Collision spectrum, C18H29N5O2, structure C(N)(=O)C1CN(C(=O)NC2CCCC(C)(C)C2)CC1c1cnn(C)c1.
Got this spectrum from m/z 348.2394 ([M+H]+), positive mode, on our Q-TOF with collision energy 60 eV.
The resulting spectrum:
149.072:22|136.087:57|135.092:13|133.077:24|124.087:70|121.077:38|119.061:14|109.076:54|107.061:14|95.061:100|94.065:13|83.060:14
CCS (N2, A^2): 193.2
